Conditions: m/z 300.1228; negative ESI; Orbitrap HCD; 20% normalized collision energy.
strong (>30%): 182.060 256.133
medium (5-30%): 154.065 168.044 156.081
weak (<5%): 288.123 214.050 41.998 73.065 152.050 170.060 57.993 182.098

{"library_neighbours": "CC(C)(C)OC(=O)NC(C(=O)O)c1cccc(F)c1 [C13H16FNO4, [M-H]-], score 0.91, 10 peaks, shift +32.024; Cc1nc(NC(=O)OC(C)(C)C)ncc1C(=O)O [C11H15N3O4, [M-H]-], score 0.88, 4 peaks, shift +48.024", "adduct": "[M-H]-", "candidate_formulas": "C12H19F4NO3 (-0.1 ppm), C10H24NO7P (+3.4 ppm), C15H21F2NOS (-3.7 ppm), C17H19NO4 (-4.4 ppm), C8H21FN5O4P (-4.8 ppm); 16 CHNOPSFCl formulas within 5 ppm", "formula": "C17H19NO4", "fragments": "256.133 C16H18NO2-; 182.060 C12H8NO-; 168.044 C11H6NO-; 156.081 C11H10N-; 154.065 C11H8N-", "smiles": "CC(C)(C)OC(=O)NC(C(=O)O)c1ccc2ccccc2c1"}
